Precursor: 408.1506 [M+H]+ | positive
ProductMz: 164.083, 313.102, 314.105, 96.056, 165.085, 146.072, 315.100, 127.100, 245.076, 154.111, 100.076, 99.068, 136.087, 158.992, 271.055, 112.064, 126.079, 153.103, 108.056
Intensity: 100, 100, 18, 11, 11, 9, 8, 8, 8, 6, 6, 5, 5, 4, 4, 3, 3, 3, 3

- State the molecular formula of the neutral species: C18H22FN5O3S
- Formula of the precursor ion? C18H23FN5O3S+
- Exercise: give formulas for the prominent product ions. 313.102 C14H18FN2O3S+; 100.076 C5H10NO+; 96.056 C4H6N3+
- In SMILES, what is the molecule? O=C(CCCNc1ncccn1)N1CCN(S(=O)(=O)c2cccc(F)c2)CC1
- MS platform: Bruker timsTOF Pro 2
- Energy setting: 40 eV
- Collision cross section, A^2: 190.4
